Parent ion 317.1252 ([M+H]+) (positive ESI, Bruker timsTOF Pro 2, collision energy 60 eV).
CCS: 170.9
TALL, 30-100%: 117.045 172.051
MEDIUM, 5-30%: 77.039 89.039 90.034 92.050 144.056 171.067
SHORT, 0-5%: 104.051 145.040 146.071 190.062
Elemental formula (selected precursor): C15H17N4O4+
Top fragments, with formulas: 172.051 C9H6N3O+; 171.067 C9H7N4+; 144.056 C8H6N3+; 92.050 C6H6N+; 90.034 C6H4N+; 77.039 C6H5+
Calculated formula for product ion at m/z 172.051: C9H6N3O+
Name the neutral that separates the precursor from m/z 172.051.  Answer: C6H11NO3
Give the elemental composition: C15H16N4O4
functional_groups: carboxylic acid, amide, benzene ring, morpholine
Enter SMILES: C1COCC(CC(=O)O)N1C(=O)c1ncn(-c2ccccc2)n1
